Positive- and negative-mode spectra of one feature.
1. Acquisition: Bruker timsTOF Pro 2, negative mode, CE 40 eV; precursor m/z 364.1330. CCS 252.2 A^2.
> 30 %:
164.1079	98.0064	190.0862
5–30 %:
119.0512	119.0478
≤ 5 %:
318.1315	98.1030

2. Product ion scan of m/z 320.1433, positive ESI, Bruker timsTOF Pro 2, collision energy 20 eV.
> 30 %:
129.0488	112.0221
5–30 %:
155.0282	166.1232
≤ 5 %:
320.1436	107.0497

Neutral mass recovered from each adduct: 319.1348 from 364.1330 as [M+HCOO]-, 319.1360 from 320.1433 as [M+H]+.
Formula	C16H21N3O2S
Fragments	from the [M+HCOO]- precursor, 190.0862 C11H12NO2-, 164.1079 C10H14NO-, 119.0512 C8H7O-, 98.0064 C4H4NS-
Smiles	Cc1csc(CNC(=O)NC(C)CCc2ccc(O)cc2)n1
Name	1-[4-(4-hydroxyphenyl)butan-2-yl]-3-[(4-methyl-1,3-thiazol-2-yl)methyl]urea
